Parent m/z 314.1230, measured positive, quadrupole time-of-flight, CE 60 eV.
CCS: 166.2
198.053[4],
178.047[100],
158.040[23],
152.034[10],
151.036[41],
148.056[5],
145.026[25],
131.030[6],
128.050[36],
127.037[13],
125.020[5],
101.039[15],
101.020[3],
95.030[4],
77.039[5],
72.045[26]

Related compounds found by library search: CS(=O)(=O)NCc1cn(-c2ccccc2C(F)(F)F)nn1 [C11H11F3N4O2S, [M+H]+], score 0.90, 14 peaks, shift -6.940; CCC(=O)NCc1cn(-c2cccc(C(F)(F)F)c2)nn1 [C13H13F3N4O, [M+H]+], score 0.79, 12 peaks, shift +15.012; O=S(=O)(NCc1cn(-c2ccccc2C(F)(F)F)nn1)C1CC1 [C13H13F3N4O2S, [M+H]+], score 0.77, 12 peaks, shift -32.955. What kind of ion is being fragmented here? [M+H]+. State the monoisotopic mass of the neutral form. 313.1150. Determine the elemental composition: C13H14F3N5O. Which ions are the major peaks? 145.026 C7H4F3+, 125.020 C7H3F2+, 72.045 C3H6NO+. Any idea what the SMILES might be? CN(C)C(=O)NCc1cn(-c2ccccc2C(F)(F)F)nn1.
